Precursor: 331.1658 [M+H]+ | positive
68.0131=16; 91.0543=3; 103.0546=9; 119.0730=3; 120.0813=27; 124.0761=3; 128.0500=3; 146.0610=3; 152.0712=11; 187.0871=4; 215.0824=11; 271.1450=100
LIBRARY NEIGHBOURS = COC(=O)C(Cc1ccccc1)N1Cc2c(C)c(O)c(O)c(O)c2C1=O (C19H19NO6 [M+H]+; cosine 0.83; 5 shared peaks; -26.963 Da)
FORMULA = C18H22N2O4
SMILES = O=C(NC(Cc1ccccc1)C(=O)OC)c1cc(C(C)CC)no1
INSTRUMENT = Bruker timsTOF Pro 2
COLLISION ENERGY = 20/40/60 eV combined
CCS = 178.9
